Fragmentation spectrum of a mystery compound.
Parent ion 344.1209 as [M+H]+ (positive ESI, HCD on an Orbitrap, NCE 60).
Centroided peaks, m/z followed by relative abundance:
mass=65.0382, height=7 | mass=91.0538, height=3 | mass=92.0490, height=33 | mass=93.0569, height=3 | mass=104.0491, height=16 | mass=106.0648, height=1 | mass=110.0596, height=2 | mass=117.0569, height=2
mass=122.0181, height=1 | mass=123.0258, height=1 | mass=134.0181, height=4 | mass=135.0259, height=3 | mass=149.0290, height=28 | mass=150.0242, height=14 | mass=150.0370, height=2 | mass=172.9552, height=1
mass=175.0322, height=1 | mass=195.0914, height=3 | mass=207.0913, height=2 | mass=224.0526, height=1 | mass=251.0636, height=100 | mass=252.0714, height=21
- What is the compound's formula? C21H17N3S
- Structure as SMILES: c1ccc(N=c2scc(-c3ccccc3)n2Cc2cccnc2)cc1
